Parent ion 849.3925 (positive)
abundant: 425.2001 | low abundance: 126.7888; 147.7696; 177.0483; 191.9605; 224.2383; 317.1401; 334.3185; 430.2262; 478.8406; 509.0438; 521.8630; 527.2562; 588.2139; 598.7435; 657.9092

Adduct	[2M+H]+
Formula	C23H28N4O2S
Precursor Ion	C46H57N8O4S2+
Smiles	Cc1ccc(Sc2ncccc2C(=O)N2CCN(CC(=O)NC3CC3)CC2)c(C)c1
Instrument	Bruker timsTOF Pro 2
Collision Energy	20 eV
Ccs	287.1
